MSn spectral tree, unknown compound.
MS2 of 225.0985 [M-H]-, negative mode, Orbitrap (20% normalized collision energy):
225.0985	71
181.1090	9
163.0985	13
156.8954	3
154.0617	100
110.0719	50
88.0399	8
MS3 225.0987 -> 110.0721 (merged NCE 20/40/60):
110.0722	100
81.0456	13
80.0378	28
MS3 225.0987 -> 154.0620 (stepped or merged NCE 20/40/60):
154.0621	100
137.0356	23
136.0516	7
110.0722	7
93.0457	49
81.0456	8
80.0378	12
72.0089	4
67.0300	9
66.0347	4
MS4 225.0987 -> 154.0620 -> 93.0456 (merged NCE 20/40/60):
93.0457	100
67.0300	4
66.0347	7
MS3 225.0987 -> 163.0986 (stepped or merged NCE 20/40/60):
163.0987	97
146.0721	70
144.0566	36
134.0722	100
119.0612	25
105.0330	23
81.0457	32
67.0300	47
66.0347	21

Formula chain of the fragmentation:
C9H13N4O3- -(C4H5NO3)-> C5H8N3-
C9H13N4O3- -(C3H5NO)-> C6H8N3O2- -(CH3NO2)-> C5H5N2-
C9H13N4O3- -(CH2O3)-> C8H11N4-
1. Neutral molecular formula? C9H14N4O3
2. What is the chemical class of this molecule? Hybrid peptides
3. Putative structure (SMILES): NCCC(=O)NC(Cc1cnc[nH]1)C(=O)O
4. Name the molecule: L-Carnosine
5. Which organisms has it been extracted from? Homo sapiens
